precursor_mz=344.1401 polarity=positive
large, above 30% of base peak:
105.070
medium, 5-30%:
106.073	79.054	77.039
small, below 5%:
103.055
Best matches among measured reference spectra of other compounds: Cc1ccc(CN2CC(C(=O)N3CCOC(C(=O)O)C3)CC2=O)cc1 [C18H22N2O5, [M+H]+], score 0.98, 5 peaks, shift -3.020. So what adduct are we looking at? [M+H]+. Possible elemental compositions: C14H17N9S (+0.2 ppm), C21H17N3O2 (+2.2 ppm), C19H22NO3P (-2.6 ppm), C11H15F2N9O2 (+3.3 ppm), C12H20F3N3O5 (-7.8 ppm); 60 CHNOPSFCl formulas within 10 ppm. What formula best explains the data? C21H17N3O2. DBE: 15. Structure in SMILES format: Cc1ccc(Cn2cccc(NC(=O)c3cccc(C#N)c3)c2=O)cc1. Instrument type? Bruker timsTOF Pro 2. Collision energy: 40 eV. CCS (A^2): 191.2.
